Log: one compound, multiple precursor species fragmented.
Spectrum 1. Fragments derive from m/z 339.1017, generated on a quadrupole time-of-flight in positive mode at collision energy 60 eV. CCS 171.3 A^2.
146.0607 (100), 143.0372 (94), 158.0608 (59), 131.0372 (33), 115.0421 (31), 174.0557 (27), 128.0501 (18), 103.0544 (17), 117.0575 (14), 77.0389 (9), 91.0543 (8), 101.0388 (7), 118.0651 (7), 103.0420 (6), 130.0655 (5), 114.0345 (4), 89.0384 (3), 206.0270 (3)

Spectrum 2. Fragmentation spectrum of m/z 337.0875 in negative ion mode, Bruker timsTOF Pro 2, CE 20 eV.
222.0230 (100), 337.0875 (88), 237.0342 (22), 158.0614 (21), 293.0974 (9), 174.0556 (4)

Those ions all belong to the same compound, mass 338.0944 from 339.1017 as [M+H]+, 338.0948 from 337.0875 as [M-H]-.
Write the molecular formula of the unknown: C15H18N2O5S. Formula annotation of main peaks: from the [M+H]+ precursor, 158.0608 C10H8NO+; 146.0607 C9H8NO+; 128.0501 C9H6N+; 117.0575 C8H7N+; 115.0421 C8H5N+. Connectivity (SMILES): COc1ccc(S(=O)(=O)NC(C(=O)O)C(C)C)c2ncccc12.
